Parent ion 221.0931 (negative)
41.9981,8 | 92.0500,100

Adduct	[M-H]-
Formula	C11H14N2O3
Diagnostic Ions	41.9981 = cyanate
Groups	carboxylic acid, urea, benzene ring
Smiles	CC(C)NC(=O)Nc1cccc(C(=O)O)c1
Name	3-{[(propan-2-yl)carbamoyl]amino}benzoic acid
Instrument	Orbitrap ID-X
Collision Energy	NCE 60
